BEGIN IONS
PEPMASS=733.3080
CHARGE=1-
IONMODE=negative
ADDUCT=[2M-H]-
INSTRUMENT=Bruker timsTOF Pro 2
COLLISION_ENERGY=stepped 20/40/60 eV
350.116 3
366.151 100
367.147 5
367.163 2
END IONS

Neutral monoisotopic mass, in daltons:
367.1566
Chemical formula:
C17H25N3O4S
